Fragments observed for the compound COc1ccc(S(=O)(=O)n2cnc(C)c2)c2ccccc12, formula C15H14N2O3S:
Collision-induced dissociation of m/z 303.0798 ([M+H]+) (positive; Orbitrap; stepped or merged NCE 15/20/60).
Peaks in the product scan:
30-100% at m/z 145.0643 [C10H9O+]	173.0596	175.0751	221.0267 [C11H9O3S+].
5-30% at m/z 128.0616 [C10H8+]	142.0409	155.0598	157.0646 [C11H9O+]	303.0800 [C15H15N2O3S+].
0-5% at m/z 114.0460 [C9H6+]	117.0694 [C9H9+]	127.0537	129.0694 [C10H9+].
